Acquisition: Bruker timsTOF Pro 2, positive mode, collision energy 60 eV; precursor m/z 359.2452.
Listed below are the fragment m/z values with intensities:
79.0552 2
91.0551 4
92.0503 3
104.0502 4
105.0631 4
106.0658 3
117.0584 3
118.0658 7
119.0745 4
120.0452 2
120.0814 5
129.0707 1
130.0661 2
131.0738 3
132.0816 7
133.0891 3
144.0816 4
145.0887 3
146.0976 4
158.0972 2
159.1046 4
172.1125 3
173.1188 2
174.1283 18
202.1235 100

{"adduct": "[M+H]+", "fragments": "202.1235 C13H16NO+, 174.1283 C12H16N+, 159.1046 C11H13N+, 146.0976 C10H12N+, 144.0816 C10H10N+, 132.0816 C9H10N+, 120.0814 C8H10N+, 118.0658 C8H8N+", "formula": "C20H30N4O2", "rdbe": "8", "groups": "amide; aniline nitrogen; urea; benzene ring; piperidine", "smiles": "CNC(=O)NC1CCN(C(=O)c2ccc(N3CCCCCC3)cc2)CC1"}
